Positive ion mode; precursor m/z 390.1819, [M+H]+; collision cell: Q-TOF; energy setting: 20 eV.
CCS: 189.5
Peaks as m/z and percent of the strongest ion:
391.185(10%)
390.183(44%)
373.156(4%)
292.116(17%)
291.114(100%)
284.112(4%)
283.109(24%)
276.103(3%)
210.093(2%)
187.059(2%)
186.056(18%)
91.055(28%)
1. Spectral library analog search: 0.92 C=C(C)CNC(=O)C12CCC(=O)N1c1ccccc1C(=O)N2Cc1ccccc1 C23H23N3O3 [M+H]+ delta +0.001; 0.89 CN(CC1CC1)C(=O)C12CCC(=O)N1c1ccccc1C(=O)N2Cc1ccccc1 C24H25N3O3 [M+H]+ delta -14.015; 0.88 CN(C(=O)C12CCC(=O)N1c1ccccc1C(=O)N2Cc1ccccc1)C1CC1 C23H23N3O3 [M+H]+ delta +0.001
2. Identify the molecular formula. C23H23N3O3
3. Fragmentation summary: 373.156 C23H21N2O3+; 291.114 C18H15N2O2+; 283.109 C16H15N2O3+; 186.056 C11H8NO2+; 91.055 C7H7+
4. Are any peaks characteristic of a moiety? 91.055 = benzyl/tropylium
5. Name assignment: 4-benzyl-N-(cyclopropylmethyl)-1,5-dioxo-1H,2H,3H,3aH,4H,5H-pyrrolo[1,2-a]quinazoline-3a-carboxamide
6. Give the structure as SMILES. O=C1c2ccccc2N2C(=O)CCC2(C(=O)NCC2CC2)N1Cc1ccccc1
